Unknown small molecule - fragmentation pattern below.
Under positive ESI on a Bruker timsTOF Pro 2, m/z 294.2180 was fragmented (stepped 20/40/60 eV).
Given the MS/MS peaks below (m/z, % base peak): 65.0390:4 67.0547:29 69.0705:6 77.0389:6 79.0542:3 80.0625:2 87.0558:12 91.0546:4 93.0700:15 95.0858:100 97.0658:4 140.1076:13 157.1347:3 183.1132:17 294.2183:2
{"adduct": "[M+H]+", "neutral_mass": "293.2103", "formula": "C16H27N3O2", "rdbe": "5", "groups": "amide; urea", "smiles": "O=C(NCCNC(=O)C1CCCC1)NC(C1CC1)C1CC1", "name": "N-(2-{[(dicyclopropylmethyl)carbamoyl]amino}ethyl)cyclopentanecarboxamide"}
